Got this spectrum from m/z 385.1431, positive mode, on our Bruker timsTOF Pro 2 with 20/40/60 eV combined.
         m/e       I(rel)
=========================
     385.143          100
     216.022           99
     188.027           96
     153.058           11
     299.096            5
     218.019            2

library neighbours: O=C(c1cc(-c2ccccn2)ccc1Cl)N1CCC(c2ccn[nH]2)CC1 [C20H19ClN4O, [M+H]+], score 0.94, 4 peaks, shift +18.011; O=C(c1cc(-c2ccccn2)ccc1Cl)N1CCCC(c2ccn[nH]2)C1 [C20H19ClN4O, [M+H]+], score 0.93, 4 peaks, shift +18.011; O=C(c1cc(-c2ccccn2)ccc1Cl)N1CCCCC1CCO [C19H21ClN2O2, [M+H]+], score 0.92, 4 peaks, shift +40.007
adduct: [M+H]+
candidate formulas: C14H26Cl2F4N2O (0.0 ppm), C20H21ClN4O2 (+1.4 ppm), C19H29O2PS2 (+3.0 ppm), C11H24ClF3N4O5 (-7.6 ppm); 129 CHNOPSFCl formulas within 10 ppm
formula: C20H21ClN4O2
precursor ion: C20H22ClN4O2+
fragments: 299.096 C17H16ClN2O+; 216.022 C12H7ClNO+; 188.027 C11H7ClN+; 153.058 C11H7N+
smiles: O=C(c1cc(-c2ccccn2)ccc1Cl)N1CCCC(N2CCNC2=O)C1
